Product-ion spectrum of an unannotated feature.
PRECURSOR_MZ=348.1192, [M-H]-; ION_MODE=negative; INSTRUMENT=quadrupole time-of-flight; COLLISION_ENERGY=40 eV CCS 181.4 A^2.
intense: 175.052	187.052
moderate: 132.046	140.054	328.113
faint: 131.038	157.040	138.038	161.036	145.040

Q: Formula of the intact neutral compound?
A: C17H20FN3O2S
Q: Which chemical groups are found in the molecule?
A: amide, benzene ring, thiazole, aryl fluoride
Q: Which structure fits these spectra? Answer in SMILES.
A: CCc1nc(CCNC(=O)c2ccc(F)c(NC(C)=O)c2)sc1C
Q: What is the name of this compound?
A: 3-acetamido-N-[2-(4-ethyl-5-methyl-1,3-thiazol-2-yl)ethyl]-4-fluorobenzamide
